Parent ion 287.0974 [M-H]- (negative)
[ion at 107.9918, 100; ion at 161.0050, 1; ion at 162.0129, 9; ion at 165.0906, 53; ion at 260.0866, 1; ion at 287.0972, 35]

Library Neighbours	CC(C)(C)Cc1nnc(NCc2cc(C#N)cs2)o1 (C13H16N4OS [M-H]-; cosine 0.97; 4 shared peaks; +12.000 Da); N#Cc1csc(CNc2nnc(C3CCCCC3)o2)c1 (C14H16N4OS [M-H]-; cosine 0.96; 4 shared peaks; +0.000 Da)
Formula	C14H16N4OS
Precursor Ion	C14H15N4OS-
Fragments	165.0906 C8H11N3O-; 162.0129 C7H4N3S-; 107.9918 C5H2NS-
Rdbe	9
Groups	nitrile, thiophene
Smiles	n1nc(NCc2cc(C#N)cs2)oc1CC1CCCC1
Name	5-({[5-(cyclopentylmethyl)-1,3,4-oxadiazol-2-yl]amino}methyl)thiophene-3-carbonitrile
Instrument	Bruker timsTOF Pro 2
Collision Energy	20 eV
Ccs	176.0
